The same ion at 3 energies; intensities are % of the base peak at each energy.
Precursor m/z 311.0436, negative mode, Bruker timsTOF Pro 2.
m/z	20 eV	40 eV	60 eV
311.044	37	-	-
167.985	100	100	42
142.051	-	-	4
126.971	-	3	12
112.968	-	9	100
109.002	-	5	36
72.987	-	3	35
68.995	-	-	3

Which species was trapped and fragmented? [M-H]-. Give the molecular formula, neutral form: C9H11F3N4O3S. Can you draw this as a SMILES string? O=C(Nc1nnc(C(F)(F)F)s1)NC1(CO)CCOC1.
